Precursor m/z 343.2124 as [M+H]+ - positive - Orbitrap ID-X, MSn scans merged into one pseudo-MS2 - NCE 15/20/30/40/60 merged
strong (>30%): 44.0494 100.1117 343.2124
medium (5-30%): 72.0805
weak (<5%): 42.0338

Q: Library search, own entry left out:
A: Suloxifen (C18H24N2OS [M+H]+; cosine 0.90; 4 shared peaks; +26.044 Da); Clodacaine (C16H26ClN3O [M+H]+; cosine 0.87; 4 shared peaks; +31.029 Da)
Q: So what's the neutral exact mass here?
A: 342.2056
Q: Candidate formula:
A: C19H26N4O2
Q: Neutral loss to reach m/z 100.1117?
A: C13H13N3O2
Q: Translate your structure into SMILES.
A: CCOC(=O)c1c(C)nc2n(CCN(CC)CC)c3ccccc3n12
